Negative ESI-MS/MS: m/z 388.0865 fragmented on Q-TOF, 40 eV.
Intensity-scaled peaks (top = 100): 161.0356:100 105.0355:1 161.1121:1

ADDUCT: [M-H]-
FORMULA: C19H17ClFN3O3
PRECURSOR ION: C19H16ClFN3O3-
SMILES: CN(Cc1c(F)cccc1Cl)C(=O)CCn1[nH]c(=O)c2ccccc2c1=O
